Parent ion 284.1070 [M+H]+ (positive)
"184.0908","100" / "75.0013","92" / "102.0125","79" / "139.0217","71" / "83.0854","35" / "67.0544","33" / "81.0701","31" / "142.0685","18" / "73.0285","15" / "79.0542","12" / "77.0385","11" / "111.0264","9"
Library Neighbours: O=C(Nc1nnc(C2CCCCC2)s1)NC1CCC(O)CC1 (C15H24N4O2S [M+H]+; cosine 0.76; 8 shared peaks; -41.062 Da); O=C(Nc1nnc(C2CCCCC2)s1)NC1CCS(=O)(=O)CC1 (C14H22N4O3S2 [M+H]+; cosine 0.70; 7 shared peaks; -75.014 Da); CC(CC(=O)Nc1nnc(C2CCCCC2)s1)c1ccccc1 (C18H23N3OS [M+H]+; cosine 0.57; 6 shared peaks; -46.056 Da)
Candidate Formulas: C12H14F5NO (+0.6 ppm), C9H18FN3O4S (-1.7 ppm), C12H17N3O3S (+2.3 ppm), C11H19ClFNO4 (+3.7 ppm), C12H17F4NS (-7.3 ppm); 29 CHNOPSFCl formulas within 10 ppm
Formula: C12H17N3O3S
Precursor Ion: C12H18N3O3S+
Fragments: 184.0908 C8H14N3S+, 102.0125 C2H4N3S+, 83.0854 C6H11+, 81.0701 C6H9+, 67.0544 C5H7+
Smiles: O=C(O)CCC(=O)Nc1nnc(C2CCCCC2)s1
Instrument: Bruker timsTOF Pro 2
Collision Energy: 60 eV
Ccs: 166.1
